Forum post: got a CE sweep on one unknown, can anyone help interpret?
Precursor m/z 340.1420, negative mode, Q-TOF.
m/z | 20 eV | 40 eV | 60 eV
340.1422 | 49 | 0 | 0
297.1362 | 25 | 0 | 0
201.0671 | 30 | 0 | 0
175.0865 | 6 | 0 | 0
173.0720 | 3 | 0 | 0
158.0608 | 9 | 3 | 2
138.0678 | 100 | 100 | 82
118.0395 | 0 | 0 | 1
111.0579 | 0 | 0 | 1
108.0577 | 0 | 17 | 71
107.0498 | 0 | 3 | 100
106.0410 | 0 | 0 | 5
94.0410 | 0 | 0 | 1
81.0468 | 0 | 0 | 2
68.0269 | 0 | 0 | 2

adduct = [M-H]-
fragments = 297.1362 C16H17N4O2-, 201.0671 C11H9N2O2-, 138.0678 C6H8N3O-, 108.0577 C5H6N3-
formula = C17H19N5O3
name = N2-[6-(methoxymethyl)pyrimidin-4-yl]-1,2,3,4-tetrahydroisoquinoline-2,5-dicarboxamide
smiles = COCc1cc(NC(=O)N2CCc3c(cccc3C(N)=O)C2)ncn1
